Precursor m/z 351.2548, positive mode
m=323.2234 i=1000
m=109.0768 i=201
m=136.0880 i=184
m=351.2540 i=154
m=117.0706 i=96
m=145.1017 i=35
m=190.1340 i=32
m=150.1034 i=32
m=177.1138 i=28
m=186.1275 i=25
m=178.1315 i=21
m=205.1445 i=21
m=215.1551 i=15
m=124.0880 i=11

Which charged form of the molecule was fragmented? [M+H]+
Candidate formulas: C22H30N4 (+1.4 ppm), C14H34N6O2S (+3.2 ppm), C19H34N4S (-8.3 ppm); 20 CHNOPSFCl formulas within 10 ppm
From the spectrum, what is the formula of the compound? C22H30N4
Label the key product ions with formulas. 323.2234 C20H27N4+; 145.1017 C11H13+; 136.0880 C7H10N3+; 117.0706 C9H9+; 109.0768 C6H9N2+
What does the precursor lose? C2H4 (ethylene) to 323.2234
Deduced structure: Cc1cc(N2CCC(NCc3ccc(C4CCC4)cc3)CC2)nc(C)n1
Which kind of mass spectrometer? Bruker timsTOF Pro 2
CE: 40 eV
Collision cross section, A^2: 201.3
